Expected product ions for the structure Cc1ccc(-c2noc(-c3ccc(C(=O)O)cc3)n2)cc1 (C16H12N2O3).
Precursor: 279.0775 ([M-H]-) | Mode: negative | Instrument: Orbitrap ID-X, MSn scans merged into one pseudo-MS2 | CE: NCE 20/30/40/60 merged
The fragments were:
> 30 %: 235.0869 [C15H11N2O-]
5–30 %: 279.0767 [C16H11N2O3-]; 41.9982; 234.0792 [C15H10N2O-]; 90.0346; 233.0714 [C15H9N2O-]
≤ 5 %: 130.0658; 144.0323 [C8H4N2O-]; 118.0296; 220.0636 [C14H8N2O-]; 89.0268
